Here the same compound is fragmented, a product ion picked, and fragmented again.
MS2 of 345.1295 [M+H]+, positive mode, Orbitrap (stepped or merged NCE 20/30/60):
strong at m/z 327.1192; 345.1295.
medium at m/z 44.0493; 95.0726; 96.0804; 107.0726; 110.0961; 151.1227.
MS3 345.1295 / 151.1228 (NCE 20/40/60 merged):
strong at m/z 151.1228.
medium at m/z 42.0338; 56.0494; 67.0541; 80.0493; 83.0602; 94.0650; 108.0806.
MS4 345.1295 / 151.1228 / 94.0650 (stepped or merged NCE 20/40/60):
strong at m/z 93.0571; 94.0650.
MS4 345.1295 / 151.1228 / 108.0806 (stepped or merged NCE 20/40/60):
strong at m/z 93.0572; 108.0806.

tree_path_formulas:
C15H25N2O3S2+, minus C6H10O3S2 gives C9H15N2+, minus C3H7N gives C6H8N+
C15H25N2O3S2+, minus C6H10O3S2 gives C9H15N2+, minus C2H5N gives C7H10N+
Formula	C15H24N2O3S2
Smiles	CCc1ccc(S(=O)(=O)N2CCN(CC(O)C3CC3)CC2)s1
